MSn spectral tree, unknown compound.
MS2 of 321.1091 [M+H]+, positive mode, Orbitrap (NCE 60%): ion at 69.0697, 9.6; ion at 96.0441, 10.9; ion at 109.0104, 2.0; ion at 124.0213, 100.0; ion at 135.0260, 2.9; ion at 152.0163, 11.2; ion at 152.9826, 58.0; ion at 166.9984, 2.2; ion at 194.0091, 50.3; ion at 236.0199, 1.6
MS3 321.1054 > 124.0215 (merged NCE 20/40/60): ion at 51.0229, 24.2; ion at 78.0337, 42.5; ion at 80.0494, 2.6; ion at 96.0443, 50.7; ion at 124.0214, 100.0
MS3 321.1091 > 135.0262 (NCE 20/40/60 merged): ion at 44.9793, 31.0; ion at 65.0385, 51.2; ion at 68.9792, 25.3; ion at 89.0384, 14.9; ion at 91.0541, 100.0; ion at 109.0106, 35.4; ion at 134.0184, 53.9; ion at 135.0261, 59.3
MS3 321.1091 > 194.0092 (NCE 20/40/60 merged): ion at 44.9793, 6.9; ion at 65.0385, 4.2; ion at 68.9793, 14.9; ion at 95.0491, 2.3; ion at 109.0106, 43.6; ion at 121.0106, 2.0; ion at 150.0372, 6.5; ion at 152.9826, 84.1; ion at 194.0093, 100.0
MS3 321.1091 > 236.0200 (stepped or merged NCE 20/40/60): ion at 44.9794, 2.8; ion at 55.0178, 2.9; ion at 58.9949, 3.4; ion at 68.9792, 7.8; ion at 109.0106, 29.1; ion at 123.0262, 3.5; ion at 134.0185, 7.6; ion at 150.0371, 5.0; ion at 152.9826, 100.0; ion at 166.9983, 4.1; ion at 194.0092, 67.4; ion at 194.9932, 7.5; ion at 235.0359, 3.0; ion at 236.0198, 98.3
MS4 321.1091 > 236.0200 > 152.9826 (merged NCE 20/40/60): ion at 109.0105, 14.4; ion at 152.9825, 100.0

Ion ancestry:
C16H21N2OS2+ -(C10H15NOS)-> C6H6NS+
C16H21N2OS2+ -(C7H13NO)-> C9H8NS2+
C16H21N2OS2+ -(C5H11N)-> C11H10NOS2+
{"formula": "C16H20N2OS2", "smiles": "c1(C)nc(-c2cccs2)c(CCC(=O)NC2CCCC2)s1"}
